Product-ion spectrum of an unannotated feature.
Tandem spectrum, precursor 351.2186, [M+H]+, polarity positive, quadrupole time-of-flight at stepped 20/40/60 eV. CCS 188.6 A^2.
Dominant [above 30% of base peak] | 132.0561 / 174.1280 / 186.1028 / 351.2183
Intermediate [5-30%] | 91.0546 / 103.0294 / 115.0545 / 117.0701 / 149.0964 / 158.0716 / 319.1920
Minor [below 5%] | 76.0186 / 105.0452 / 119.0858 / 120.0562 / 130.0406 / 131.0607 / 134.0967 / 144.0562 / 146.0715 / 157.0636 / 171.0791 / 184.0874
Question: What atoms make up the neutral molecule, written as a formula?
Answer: C21H26N4O
Question: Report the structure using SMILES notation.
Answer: COC(c1ccccc1)C(C)NC1CCN(c2ccc(C#N)cn2)CC1
